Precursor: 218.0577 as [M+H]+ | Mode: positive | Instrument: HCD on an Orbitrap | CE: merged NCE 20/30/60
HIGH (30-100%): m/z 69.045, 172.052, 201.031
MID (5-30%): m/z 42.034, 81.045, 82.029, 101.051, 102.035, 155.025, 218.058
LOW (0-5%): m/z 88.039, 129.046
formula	C7H8FN3O4
fragments	201.031 C7H6FN2O4+, 172.052 C6H7FN3O2+, 81.045 C4H5N2+, 69.045 C3H5N2+, 42.034 C2H4N+
rdbe	5
smiles	NC(Cn1cc(F)c(=O)[nH]c1=O)C(=O)O
name	(S)-(-)-5-fluorowillardiine
